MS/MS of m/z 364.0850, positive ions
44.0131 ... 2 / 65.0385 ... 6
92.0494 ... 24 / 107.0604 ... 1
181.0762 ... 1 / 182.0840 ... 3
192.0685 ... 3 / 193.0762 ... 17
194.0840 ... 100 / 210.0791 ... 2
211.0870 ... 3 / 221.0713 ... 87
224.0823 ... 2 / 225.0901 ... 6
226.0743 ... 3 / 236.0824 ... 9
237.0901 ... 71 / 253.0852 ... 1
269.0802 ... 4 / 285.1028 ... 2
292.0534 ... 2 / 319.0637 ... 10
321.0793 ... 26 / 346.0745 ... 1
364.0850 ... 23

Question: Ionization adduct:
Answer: [M+H]+
Question: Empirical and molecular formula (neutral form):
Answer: C20H14ClN3O2
Question: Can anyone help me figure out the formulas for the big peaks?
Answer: 321.0793 C19H14ClN2O+; 319.0637 C19H12ClN2O+; 221.0713 C14H9N2O+; 194.0840 C13H10N2+; 193.0762 C13H9N2+
Question: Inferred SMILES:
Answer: c12ccc(C(N)=O)cc1[nH]c(-c1ccc(Oc3ccc(Cl)cc3)cc1)n2
Question: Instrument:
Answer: Orbitrap ID-X
Question: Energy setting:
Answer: NCE 60
